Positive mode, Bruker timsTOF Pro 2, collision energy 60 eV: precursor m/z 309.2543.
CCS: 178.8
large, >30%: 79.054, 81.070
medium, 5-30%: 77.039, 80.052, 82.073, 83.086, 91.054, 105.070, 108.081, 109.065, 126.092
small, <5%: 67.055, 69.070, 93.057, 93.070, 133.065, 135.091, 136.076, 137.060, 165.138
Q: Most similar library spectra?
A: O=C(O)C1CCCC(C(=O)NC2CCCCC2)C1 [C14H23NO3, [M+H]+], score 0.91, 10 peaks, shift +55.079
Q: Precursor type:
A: [M+H]+
Q: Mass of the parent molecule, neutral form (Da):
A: 308.2464
Q: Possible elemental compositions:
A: C11H32N8S (-0.1 ppm), C18H32N2O2 (+2.1 ppm), C11H29FN8O (+7.1 ppm); 6 CHNOPSFCl formulas within 10 ppm
Q: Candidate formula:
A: C18H32N2O2
Q: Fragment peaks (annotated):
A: 126.092 C7H12NO+, 109.065 C7H9O+, 108.081 C7H10N+, 91.054 C7H7+, 83.086 C6H11+, 81.070 C6H9+, 79.054 C6H7+, 77.039 C6H5+
Q: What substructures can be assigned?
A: amide
Q: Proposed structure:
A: CC(C)CC1CCCCCN1C(=O)C1CCC(C(N)=O)CC1
